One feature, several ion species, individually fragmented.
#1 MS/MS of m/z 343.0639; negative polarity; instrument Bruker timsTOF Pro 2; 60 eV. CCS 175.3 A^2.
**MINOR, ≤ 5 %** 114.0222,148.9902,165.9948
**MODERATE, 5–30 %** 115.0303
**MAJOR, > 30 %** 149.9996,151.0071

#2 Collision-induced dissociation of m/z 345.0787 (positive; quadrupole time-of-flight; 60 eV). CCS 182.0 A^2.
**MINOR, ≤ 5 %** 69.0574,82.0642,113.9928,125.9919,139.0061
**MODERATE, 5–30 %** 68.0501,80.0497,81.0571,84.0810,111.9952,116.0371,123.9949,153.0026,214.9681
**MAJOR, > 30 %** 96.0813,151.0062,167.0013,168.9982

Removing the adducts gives 344.0712 from 343.0639 as [M-H]-, 344.0714 from 345.0787 as [M+H]+.
Based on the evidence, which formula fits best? C13H17ClN4O3S. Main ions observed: from the [M+H]+ precursor, 151.0062 C7H4ClN2+, 116.0371 C7H4N2+, 96.0813 C6H10N+, 84.0810 C5H10N+, 81.0571 C5H7N+. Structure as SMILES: CN1CCC(O)(CNS(=O)(=O)c2c[nH]c3ncc(Cl)cc23)C1.
